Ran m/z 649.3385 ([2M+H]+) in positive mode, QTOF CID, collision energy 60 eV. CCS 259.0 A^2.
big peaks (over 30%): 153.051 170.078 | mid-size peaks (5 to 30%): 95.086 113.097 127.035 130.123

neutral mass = 324.1649
formula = C17H22F2N2O2
rdbe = 7
groups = urea; benzene ring; aryl fluoride
smiles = C1(C(C)NC(=O)NC2CC2c2cccc(F)c2F)CCOCC1
name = 3-[2-(2,3-difluorophenyl)cyclopropyl]-1-[1-(oxan-4-yl)ethyl]urea
